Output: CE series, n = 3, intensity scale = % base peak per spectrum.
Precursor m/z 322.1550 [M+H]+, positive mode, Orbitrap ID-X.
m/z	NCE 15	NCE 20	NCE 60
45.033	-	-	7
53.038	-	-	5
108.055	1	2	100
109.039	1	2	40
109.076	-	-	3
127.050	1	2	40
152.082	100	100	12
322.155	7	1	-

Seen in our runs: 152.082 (C7H10N3O+) tops the low-energy scan, 108.055 (C5H6N3+) tops the high-energy scan.
Fragments: 152.082 C7H10N3O+, 109.039 C5H5N2O+, 108.055 C5H6N3+
Formula: C19H19N3O2
Smiles: Cc1cc(C(=O)NCCOc2ccccc2-c2ccccc2)n[nH]1
